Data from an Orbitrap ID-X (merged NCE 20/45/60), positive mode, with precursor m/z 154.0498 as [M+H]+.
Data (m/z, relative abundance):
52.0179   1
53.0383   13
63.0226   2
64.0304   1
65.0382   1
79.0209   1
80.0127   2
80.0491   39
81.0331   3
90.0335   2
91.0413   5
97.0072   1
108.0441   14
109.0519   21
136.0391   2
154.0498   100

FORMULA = C7H7NO3
SMILES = O=C(O)Cc1ccc(=O)[nH]c1
